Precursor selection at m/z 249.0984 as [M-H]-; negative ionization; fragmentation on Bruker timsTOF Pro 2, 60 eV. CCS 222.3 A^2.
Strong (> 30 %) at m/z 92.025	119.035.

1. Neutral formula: C11H14N4O3
2. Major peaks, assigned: 119.035 C5H3N4-, 92.025 C4H2N3-
3. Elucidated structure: Nc1nccnc1C(=O)NC1CCCC1C(=O)O
